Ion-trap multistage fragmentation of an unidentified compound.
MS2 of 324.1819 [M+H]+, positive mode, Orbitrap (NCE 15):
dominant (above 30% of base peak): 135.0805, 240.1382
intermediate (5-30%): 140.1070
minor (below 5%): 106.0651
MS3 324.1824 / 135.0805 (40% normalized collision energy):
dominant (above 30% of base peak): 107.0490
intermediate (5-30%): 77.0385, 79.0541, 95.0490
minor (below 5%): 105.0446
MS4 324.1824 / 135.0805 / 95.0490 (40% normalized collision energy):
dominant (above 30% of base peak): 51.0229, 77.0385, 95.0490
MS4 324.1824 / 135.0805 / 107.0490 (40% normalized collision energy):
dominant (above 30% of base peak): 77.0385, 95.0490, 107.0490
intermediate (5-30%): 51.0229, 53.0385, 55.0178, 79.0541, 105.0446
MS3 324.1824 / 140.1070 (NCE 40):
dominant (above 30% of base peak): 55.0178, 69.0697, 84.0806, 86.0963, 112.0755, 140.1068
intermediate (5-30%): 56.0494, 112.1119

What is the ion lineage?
C18H22N5O+, minus C9H11N5 gives C9H11O+, minus C3H4 gives C6H7O+
C18H22N5O+, minus C9H11N5 gives C9H11O+, minus C2H4 gives C7H7O+
Question: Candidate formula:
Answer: C18H21N5O
Question: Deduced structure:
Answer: CCOc1ccc(CNc2ccc(CNc3ncn[nH]3)cc2)cc1
Question: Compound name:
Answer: N-{4-[(4-ethoxybenzyl)amino]benzyl}-1H-1,2,4-triazol-5-amine
